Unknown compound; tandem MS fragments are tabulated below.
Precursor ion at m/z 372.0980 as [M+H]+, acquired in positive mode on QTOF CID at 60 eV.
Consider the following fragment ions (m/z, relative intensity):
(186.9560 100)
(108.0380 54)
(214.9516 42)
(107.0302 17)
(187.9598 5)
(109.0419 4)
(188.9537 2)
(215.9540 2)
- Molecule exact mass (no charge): 371.0896
- Which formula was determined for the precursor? C17H24BrFNO2+
- Interpreted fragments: 214.9516 C8H5BrFO+, 186.9560 C7H5BrF+, 108.0380 C7H5F+, 107.0302 C7H4F+
- What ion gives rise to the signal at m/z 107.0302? C7H4F+
- Neutral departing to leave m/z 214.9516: C9H19NO
- Empirical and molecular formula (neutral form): C17H23BrFNO2
- Determine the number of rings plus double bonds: 6
- Substructure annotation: amide; benzene ring; aryl fluoride; aryl bromide
- Top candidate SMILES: Cc1ccc(F)c(Br)c1C(=O)NCC(C)(C)C1CCOCC1
